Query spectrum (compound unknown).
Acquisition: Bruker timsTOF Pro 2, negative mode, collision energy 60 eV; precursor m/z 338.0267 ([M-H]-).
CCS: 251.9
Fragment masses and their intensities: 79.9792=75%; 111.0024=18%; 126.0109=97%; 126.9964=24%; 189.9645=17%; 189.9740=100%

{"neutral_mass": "339.0332", "formula": "C15H14ClNO4S", "name": "2-{2-[(4-chlorobenzenesulfonamido)methyl]phenyl}acetic acid", "smiles": "O=C(O)Cc1ccccc1CNS(=O)(=O)c1ccc(Cl)cc1"}
